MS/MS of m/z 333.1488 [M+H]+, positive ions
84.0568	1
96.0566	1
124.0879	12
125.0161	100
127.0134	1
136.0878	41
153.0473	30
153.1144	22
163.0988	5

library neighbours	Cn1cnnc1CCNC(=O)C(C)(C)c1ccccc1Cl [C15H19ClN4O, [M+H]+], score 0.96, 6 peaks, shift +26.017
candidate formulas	C15H20N6OS (-1.2 ppm), C9H23Cl2FN8 (+2.6 ppm), C19H21FO4 (-2.6 ppm), C17H21ClN4O (+3.4 ppm), C10H15F3N10 (-5.4 ppm); 56 CHNOPSFCl formulas within 10 ppm
formula	C17H21ClN4O
smiles	CC(C)(C(=O)NCCc1nncn1C1CC1)c1ccccc1Cl
instrument	Bruker timsTOF Pro 2
collision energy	40 eV
ccs	176.1
